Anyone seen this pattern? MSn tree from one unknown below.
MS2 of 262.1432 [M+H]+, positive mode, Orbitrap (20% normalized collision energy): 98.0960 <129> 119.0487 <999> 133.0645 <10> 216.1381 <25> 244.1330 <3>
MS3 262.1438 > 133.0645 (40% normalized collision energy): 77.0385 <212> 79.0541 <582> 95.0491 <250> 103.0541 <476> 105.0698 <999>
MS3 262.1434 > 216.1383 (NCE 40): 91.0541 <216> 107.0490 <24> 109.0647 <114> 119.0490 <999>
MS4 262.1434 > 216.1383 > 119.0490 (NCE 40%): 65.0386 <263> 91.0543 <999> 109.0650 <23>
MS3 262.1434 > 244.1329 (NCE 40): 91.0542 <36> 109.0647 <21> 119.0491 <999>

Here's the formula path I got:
C15H20NO3+ -(CH2O2)-> C14H18NO+ -(C6H11N)-> C8H7O+
C15H20NO3+ -(H2O)-> C15H18NO2+
Composition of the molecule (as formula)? C15H19NO3
Tentative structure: C1(NC(=O)c2ccccc2C)(C(=O)O)CCCCC1
